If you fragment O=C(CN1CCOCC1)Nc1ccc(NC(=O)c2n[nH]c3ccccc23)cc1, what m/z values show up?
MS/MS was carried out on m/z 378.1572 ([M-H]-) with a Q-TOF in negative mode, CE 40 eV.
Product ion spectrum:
strong (>30%): 117.0455 [C7H5N2-] 133.0404 [C7H5N2O-] 260.1041 [C13H14N3O3-]
medium (5-30%): 208.0872 [C13H10N3-] 230.0927 [C12H12N3O2-] 234.1241 [C12H16N3O2-] 250.0854 335.1503 [C19H19N4O2-] 378.1568 [C20H20N5O3-]
weak (<5%): 105.0449 [C6H5N2-] 107.0598 [C6H7N2-] 308.1411
